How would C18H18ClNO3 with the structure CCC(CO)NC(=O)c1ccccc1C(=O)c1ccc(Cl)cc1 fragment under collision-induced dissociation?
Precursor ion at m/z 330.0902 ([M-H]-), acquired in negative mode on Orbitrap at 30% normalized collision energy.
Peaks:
strong (>30%): 146.025 [C8H4NO2-] 172.077 [C11H10NO-]
medium (5-30%): 159.033 160.041 [C9H6NO2-] 161.049 [C9H7NO2-] 188.072 [C11H10NO2-] 190.088 [C11H12NO2-] 218.083 [C12H12NO3-] 268.054 [C16H11ClNO-]
weak (<5%): 44.998 111.001 [C6H4Cl-] 116.051 [C8H6N-] 330.091 [C18H17ClNO3-]
